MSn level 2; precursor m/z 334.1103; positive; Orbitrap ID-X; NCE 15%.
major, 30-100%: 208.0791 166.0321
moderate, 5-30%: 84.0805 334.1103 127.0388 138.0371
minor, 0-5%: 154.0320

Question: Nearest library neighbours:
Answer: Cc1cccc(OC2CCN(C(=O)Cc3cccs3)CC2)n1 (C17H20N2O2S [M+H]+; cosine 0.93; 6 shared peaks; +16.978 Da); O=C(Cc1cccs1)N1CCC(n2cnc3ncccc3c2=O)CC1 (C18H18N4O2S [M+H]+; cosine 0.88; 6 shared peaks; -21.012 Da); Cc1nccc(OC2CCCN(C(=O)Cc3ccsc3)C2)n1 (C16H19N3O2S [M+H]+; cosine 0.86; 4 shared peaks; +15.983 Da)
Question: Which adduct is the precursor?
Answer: [M+H]+
Question: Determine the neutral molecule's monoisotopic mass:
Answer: 333.1035
Question: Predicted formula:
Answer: C17H19NO4S
Question: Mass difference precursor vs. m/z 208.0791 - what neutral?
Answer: C6H6O3
Question: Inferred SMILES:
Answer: Cc1cc(OC2CCN(C(=O)Cc3ccsc3)CC2)cc(=O)o1
